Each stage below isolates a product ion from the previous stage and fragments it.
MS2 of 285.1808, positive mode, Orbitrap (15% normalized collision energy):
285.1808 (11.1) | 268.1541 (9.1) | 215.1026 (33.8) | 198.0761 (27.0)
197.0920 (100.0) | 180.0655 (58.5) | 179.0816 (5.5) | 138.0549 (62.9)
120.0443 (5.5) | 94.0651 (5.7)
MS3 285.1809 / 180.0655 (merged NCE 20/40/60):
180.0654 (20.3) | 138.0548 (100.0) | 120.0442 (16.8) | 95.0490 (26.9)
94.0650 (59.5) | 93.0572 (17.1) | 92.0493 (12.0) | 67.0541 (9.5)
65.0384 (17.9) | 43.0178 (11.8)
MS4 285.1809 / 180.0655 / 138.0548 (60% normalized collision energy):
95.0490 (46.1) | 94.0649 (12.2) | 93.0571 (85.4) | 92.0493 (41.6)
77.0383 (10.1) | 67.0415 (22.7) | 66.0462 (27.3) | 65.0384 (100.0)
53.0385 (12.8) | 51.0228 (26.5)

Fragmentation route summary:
C14H25N2O4+, minus C5H15NO gives C9H10NO3+, minus C2H2O gives C7H8NO2+
Question: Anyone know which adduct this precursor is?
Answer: [M+H]+
Question: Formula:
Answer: C14H24N2O4
Question: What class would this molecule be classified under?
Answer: Amino acids, peptides, and analogues
Question: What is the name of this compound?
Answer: Oseltamivir acid
Question: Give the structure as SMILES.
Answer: CCC(CC)OC1C=C(C(=O)O)CC(N)C1NC(C)=O
